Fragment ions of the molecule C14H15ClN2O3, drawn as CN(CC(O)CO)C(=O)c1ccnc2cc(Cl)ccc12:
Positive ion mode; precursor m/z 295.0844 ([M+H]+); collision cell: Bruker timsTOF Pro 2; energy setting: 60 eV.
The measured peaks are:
    (193.054 2) C10H10ClN2+
    (180.022 8)
    (178.042 5)
    (177.034 2)
    (164.026 52) C9H7ClN+
    (163.019 100)
    (162.011 8) C9H5ClN+
    (143.073 5)
    (136.008 5)
    (128.050 52) C9H6N+
    (127.042 4) C9H5N+
    (117.058 3)
    (102.046 4)
    (101.039 6)
